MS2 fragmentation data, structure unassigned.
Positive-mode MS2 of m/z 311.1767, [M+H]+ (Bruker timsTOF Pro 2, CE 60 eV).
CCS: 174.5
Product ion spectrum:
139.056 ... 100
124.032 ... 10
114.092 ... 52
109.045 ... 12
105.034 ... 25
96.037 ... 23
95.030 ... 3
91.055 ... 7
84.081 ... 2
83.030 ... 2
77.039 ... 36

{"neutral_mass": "310.1693", "diagnostic_ions": "109.045 = fluorobenzyl, 91.055 = benzyl/tropylium, 77.039 = phenyl", "formula": "C16H23FN2O3", "smiles": "COc1ccc(CN(C)C(=O)CN2CCOCC2C)cc1F"}
